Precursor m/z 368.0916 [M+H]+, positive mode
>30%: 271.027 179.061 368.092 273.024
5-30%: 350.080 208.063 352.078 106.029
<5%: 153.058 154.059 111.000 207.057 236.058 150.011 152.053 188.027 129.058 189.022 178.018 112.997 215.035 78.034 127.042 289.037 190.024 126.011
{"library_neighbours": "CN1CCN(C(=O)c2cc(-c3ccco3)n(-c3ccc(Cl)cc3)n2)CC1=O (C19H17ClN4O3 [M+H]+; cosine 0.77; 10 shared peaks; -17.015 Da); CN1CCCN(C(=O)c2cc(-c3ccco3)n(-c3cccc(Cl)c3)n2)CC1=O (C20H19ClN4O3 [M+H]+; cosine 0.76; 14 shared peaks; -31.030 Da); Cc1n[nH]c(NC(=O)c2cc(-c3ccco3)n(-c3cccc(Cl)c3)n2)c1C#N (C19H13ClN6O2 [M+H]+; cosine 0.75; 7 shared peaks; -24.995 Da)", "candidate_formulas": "C18H14ClN5O2 (+2.0 ppm), C18H22ClNOS2 (+3.2 ppm), C21H18FNS2 (-5.8 ppm), C10H15ClFN7O5 (+9.8 ppm); 130 CHNOPSFCl formulas within 10 ppm", "formula": "C18H14ClN5O2", "fragments": "350.080 C18H13ClN5O+; 271.027 C14H8ClN2O2+; 179.061 C12H7N2+; 111.000 C6H4Cl+", "neutral_losses": "H2O (water) to 350.080", "groups": "amide; benzene ring; furan; pyrazole; aryl chloride", "smiles": "Cn1ccc(NC(=O)c2cc(-c3ccco3)n(-c3ccc(Cl)cc3)n2)n1", "name": "1-(4-chlorophenyl)-5-(furan-2-yl)-N-(1-methyl-1H-pyrazol-3-yl)-1H-pyrazole-3-carboxamide", "instrument": "Bruker timsTOF Pro 2", "collision_energy": "stepped 20/40/60 eV", "ccs": "192.2"}
